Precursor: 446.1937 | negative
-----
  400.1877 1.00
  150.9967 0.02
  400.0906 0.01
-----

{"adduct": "[M+HCOO]-", "formula": "C21H27N3O5", "smiles": "CCOC(=O)c1c(C)[nH]c(C(=O)N2CCCC(C(=O)NCc3ccco3)C2)c1C", "name": "ETHYL 5-(3-{[(FURAN-2-YL)METHYL]CARBAMOYL}PIPERIDINE-1-CARBONYL)-2,4-DIMETHYL-1H-PYRROLE-3-CARBOXYLATE", "instrument": "Orbitrap ID-X", "collision_energy": "20% (normalized)"}
